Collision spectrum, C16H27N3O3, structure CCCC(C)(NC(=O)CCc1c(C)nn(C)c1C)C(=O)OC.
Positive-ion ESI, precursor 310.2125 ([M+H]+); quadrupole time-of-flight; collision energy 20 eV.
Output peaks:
mz <- c(310.2132, 123.0926, 165.1031, 146.1181, 250.1911, 86.0968)
intensity <- c(1.00, 0.45, 0.43, 0.12, 0.11, 0.06)
